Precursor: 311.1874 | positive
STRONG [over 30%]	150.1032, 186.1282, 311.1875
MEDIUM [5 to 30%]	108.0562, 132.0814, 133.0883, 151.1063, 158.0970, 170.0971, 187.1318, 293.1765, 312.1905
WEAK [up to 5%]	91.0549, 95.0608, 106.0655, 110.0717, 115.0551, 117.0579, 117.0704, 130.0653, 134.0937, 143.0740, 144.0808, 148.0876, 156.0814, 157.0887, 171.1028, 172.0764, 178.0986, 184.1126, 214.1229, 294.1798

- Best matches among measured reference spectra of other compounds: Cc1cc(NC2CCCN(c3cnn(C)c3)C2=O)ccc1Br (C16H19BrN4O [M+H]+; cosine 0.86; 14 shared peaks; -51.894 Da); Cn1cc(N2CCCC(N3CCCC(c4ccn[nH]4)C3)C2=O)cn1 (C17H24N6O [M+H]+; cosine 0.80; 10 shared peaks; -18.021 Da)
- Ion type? [M+H]+
- Mass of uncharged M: 310.1794
- Which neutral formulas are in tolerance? C18H22N4O (+2.5 ppm), C18H30S2 (+4.0 ppm), C14H28ClFN2O2 (-7.1 ppm), C15H26N4OS (-8.4 ppm); 23 CHNOPSFCl formulas within 10 ppm
- State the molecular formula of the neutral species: C18H22N4O
- What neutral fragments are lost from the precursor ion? H2O (water) to 293.1765
- Rings/DBs: 10
- SMILES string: c1nn(C)cc1N1CCCC(Nc2ccc3c(c2)CCC3)C1=O
- Instrument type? Bruker timsTOF Pro 2
- Energy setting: stepped 20/40/60 eV
- Collision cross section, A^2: 182.3
